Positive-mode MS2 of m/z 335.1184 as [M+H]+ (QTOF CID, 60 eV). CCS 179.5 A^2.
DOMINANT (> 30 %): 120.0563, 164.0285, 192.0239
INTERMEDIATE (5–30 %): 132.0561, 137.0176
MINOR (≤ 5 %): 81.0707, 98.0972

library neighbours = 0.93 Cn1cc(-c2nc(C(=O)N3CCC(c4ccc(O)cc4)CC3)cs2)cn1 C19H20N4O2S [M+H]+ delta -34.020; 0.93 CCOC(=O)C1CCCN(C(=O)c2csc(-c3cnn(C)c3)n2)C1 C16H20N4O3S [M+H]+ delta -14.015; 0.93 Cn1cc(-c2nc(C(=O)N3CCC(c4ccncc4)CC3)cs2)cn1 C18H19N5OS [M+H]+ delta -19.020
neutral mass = 334.1100
candidate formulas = C15H24ClO4P (+3.1 ppm), C15H18N4O3S (+3.5 ppm), C14H20ClFN2O4 (+4.7 ppm), C18H14F4N2 (+5.4 ppm), C10H25Cl2N4O2P (+5.7 ppm); 75 CHNOPSFCl formulas within 10 ppm
formula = C15H18N4O3S
fragments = 192.0239 C8H6N3OS+, 164.0285 C7H6N3S+
smiles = Cn1cc(-c2nc(C(=O)NC3(C(=O)O)CCCCC3)cs2)cn1
